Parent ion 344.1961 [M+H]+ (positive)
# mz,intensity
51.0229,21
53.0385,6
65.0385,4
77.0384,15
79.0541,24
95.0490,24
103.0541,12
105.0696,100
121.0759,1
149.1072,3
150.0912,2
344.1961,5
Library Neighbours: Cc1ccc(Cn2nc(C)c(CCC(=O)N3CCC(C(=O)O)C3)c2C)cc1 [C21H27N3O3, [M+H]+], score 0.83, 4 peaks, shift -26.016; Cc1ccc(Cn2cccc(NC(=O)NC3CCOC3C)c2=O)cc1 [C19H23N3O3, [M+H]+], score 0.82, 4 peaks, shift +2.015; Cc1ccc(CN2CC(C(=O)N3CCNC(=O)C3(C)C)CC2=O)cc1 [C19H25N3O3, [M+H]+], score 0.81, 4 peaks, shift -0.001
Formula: C19H25N3O3
Diagnostic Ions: 77.0384 = phenyl
Smiles: c1cc(C)ccc1CNC(=O)CN1C(=O)NC2(CCCCC2C)C1=O
Instrument: Orbitrap ID-X, MSn scans merged into one pseudo-MS2
Collision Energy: merged NCE 20/30/40/60
